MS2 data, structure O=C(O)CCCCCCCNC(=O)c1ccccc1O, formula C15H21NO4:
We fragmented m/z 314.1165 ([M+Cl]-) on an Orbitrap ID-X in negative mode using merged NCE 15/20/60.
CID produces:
93.035 (20), 118.030 (10), 158.119 (7), 260.128 (3), 278.139 (100)
